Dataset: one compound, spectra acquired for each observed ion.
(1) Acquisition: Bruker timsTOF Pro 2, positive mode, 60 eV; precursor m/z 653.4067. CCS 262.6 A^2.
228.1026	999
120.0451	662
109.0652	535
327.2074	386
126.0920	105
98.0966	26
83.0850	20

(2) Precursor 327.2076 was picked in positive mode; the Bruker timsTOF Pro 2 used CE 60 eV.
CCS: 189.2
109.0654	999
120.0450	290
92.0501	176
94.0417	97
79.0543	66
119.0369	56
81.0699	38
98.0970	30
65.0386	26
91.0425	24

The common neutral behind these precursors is 326.1997 from 653.4067 as [2M+H]+; 326.2003 from 327.2076 as [M+H]+.
Elemental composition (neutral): C20H26N2O2
Can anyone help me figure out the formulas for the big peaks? from the [2M+H]+ precursor, 327.2074 C20H27N2O2+, 228.1026 C14H14NO2+, 126.0920 C7H12NO+, 120.0451 C7H6NO+, 109.0652 C7H9O+
Deduced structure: CCc1ccc(CNc2ccc(C(=O)N3CCCCC3C)cc2)o1
